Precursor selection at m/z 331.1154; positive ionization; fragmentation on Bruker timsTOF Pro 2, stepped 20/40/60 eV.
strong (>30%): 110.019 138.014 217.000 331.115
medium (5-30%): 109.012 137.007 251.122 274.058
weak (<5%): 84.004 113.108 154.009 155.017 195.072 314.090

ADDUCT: [M+H]+
PRECURSOR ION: C14H23N2O3S2+
FRAGMENTS: 274.058 C11H16NO3S2+; 251.122 C13H19N2OS+; 217.000 C8H9O3S2+; 138.014 C7H6OS+; 137.007 C7H5OS+; 110.019 C6H6S+; 109.012 C6H5S+
FORMULA: C14H22N2O3S2
GROUPS: amide, secondary amine, piperazine, thiophene
SMILES: Cc1sc(C(=O)N2CC(C)NC(C)C2)cc1CS(C)(=O)=O
NAME: 1-[4-(methanesulfonylmethyl)-5-methylthiophene-2-carbonyl]-3,5-dimethylpiperazine
